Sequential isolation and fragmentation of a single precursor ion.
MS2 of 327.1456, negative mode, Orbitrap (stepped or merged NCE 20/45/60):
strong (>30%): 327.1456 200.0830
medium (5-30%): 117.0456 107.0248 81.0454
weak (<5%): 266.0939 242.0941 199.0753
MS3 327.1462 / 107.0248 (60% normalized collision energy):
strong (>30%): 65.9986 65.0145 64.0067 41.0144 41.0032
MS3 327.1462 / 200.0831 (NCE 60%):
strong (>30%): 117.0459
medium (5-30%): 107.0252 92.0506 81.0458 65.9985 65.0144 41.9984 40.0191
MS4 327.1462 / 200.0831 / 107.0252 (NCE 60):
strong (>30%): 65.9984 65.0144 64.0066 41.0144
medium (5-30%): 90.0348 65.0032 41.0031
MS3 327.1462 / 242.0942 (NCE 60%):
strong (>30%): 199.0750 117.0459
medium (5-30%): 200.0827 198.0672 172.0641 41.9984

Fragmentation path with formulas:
C17H19N4O3-, minus C12H16N2O2 gives C5H3N2O-
C17H19N4O3-, minus C6H9NO2 gives C11H10N3O-, minus C6H7N gives C5H3N2O-
C17H19N4O3-, minus C4H7NO gives C13H12N3O2-
Name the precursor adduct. [M-H]-
What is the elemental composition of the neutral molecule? C17H20N4O3
Q: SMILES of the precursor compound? Cc1cc(=O)nc(-c2ccc(NC(=O)CC3COCCN3)cc2)[nH]1
